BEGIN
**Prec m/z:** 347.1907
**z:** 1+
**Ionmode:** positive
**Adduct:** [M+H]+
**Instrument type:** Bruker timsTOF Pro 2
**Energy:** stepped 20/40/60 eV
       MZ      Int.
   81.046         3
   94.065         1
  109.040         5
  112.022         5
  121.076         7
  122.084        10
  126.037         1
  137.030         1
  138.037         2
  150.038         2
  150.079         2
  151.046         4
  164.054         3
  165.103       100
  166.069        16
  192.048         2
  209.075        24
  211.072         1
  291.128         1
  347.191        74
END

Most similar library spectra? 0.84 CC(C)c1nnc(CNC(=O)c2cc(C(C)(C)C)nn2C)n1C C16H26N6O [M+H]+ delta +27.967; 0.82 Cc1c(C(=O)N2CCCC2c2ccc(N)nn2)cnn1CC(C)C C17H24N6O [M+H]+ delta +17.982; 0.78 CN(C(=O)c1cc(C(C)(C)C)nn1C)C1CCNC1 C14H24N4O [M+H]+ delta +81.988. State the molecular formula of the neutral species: C18H26N4OS. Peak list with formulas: 209.075 C10H13N2OS+, 166.069 C9H12NS+, 165.103 C9H13N2O+, 151.046 C8H9NS+, 122.084 C7H10N2+, 121.076 C7H9N2+, 112.022 C5H6NS+, 109.040 C5H5N2O+. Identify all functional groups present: amide; piperidine; pyrazole; thiazole. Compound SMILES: Cc1cnc(C2CCCN(C(=O)c3cc(C(C)(C)C)nn3C)C2)s1. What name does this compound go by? 1-(3-tert-butyl-1-methyl-1H-pyrazole-5-carbonyl)-3-(5-methyl-1,3-thiazol-2-yl)piperidine.
